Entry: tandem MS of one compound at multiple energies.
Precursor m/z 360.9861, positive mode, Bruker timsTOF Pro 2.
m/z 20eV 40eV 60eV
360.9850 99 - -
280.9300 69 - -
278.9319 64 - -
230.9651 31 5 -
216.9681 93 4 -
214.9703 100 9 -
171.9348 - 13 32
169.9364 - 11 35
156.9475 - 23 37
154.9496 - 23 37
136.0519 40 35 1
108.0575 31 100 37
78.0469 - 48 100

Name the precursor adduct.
[M+H]+
Empirical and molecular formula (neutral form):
C12H13BrN2O4S
Proposed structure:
n1(S(=O)(=O)c2cc(OC)c(Br)cc2OC)ccnc1C
Proposed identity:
1-(4-bromo-2,5-dimethoxybenzenesulfonyl)-2-methyl-1H-imidazole
